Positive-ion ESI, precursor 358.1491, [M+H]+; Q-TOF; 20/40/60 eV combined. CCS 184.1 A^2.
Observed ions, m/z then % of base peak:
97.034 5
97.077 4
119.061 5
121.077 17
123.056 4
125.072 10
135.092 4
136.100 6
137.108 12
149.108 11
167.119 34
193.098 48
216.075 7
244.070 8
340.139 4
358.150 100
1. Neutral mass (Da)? 357.1413
2. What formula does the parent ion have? C15H19F3N5O2+
3. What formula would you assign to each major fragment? 340.139 C15H17F3N5O+; 244.070 C10H9F3N3O+; 216.075 C9H9F3N3+; 193.098 C10H13N2O2+; 137.108 C8H13N2+; 135.092 C8H11N2+; 121.077 C7H9N2+; 97.077 C5H9N2+
4. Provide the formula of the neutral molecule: C15H18F3N5O2
5. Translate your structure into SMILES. CCn1ccnc1C1OCCC1C(=O)Nc1cnn(CC(F)(F)F)c1
6. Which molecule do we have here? (2R,3R)-2-(1-ethyl-1H-imidazol-2-yl)-N-[1-(2,2,2-trifluoroethyl)-1H-pyrazol-4-yl]oxolane-3-carboxamide
